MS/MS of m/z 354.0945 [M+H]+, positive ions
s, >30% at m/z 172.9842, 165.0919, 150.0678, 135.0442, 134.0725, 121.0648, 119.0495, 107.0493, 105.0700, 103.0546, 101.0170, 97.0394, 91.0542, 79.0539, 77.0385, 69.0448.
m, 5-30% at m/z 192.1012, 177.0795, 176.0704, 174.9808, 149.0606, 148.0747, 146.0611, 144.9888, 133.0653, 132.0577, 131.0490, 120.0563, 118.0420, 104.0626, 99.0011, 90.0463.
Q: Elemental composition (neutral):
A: C15H19N3O3S2
Q: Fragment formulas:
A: 172.9842 C5H5N2OS2+, 165.0919 C10H13O2+, 135.0442 C8H7O2+, 121.0648 C8H9O+, 107.0493 C7H7O+, 105.0700 C8H9+, 101.0170 C3H5N2S+, 91.0542 C7H7+
Q: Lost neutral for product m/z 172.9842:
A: C10H15NO2
Q: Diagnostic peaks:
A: 121.0648 = methoxybenzyl, 107.0493 = hydroxybenzyl, 91.0542 = benzyl/tropylium, 77.0385 = phenyl
Q: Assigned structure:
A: COc1ccc(CCNC(=O)CSc2nnc(C)s2)cc1OC
Q: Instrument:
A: Bruker timsTOF Pro 2
Q: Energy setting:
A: 60 eV
Q: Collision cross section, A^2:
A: 167.6
